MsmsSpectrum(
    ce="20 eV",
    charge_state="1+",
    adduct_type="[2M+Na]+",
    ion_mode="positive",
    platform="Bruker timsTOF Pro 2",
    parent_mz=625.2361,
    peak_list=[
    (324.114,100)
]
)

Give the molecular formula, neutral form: C16H19N3OS
Interpreted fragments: 324.114 C16H19N3NaOS+
